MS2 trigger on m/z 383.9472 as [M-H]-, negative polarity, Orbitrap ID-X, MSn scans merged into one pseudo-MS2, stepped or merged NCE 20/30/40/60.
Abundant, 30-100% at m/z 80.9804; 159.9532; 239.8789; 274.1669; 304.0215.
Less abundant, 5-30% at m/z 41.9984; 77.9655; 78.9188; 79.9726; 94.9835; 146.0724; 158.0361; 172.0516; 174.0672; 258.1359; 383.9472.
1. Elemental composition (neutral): C13H12BrN3O2S2
2. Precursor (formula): C13H11BrN3O2S2-
3. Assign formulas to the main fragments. 304.0215 C13H10N3O2S2-; 239.8789 C4H3BrNO2S2-; 159.9532 C4H2NO2S2-; 80.9804 C4HS-; 77.9655 NO2S-
4. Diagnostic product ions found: 78.9188 = bromide
5. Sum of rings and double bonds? 9
6. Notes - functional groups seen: sulfonamide; pyridine; thiophene; aryl bromide
7. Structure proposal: Brc1ccc(S(=O)(=O)NCCc2c[nH]c3ncccc23)s1
8. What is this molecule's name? 5-BROMO-N-(2-{1H-PYRROLO[2,3-B]PYRIDIN-3-YL}ETHYL)THIOPHENE-2-SULFONAMIDE
